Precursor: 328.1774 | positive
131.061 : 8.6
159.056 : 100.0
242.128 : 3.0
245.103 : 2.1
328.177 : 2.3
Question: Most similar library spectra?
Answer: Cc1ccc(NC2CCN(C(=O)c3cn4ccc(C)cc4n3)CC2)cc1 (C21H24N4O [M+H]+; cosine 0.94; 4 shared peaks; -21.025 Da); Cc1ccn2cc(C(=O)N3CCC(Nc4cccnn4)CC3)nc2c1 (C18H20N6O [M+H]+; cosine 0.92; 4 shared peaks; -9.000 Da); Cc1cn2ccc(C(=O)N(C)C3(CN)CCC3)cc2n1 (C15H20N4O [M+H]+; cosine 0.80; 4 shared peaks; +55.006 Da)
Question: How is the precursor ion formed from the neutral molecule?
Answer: [M+H]+
Question: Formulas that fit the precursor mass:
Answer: C9H23ClFN9O (+1.0 ppm), C14H22FN5O3 (-1.7 ppm), C17H21N5O2 (+1.8 ppm); 30 CHNOPSFCl formulas within 10 ppm
Question: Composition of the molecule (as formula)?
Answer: C17H21N5O2
Question: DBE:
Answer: 10
Question: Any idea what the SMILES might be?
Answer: Cc1ccn2cc(C(=O)N3CCC(N4CCNC4=O)CC3)nc2c1
Question: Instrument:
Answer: Bruker timsTOF Pro 2
Question: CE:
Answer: 40 eV
Question: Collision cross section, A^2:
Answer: 175.7
